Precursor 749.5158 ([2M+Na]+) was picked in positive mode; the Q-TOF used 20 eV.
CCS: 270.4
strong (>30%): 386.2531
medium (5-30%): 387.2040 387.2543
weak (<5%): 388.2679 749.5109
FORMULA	C19H33N5O2
